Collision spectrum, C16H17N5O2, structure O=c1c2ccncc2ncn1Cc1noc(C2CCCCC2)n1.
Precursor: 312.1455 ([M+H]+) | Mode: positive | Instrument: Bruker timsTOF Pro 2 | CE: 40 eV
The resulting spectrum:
strong (>30%): 148.051 [C7H6N3O+] 187.062 312.146 [C16H18N5O2+]
medium (5-30%): 83.086 [C6H11+] 161.059 173.059 203.057
weak (<5%): 119.049 132.056 [C7H6N3+] 133.040
Collision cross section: 184.3
